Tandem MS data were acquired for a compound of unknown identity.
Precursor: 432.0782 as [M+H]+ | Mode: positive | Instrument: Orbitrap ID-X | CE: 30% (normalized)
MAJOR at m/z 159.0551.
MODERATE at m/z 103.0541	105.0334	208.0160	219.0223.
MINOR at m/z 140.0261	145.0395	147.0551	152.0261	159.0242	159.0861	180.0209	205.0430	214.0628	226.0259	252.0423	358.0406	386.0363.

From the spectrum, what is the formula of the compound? C20H18ClN3O4S
Molecular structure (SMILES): CCOC(=O)CN(C(=O)CSc1nnc(-c2ccccc2)o1)c1ccc(Cl)cc1
